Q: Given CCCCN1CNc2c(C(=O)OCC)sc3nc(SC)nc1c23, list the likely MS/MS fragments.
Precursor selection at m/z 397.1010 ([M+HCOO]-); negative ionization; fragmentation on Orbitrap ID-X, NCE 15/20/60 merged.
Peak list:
strong (>30%): 44.9975 351.0939
medium (5-30%): 57.9750 218.9790 220.9944 246.9734 248.9894 277.0567
weak (<5%): 175.0078
